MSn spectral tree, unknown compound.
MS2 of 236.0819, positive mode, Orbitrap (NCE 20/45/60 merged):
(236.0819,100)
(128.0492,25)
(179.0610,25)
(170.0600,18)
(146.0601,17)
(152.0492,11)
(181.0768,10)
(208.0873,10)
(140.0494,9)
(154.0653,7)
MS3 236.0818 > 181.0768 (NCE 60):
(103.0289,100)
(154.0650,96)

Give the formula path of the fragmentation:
C14H10N3O+ -(C2HNO)-> C12H9N2+
Ion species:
[M+H-H2O]+
Anyone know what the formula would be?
C14H11N3O2
Please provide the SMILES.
Cn1nc(C(=O)O)c2c(-c3ccccc3)ccnc21
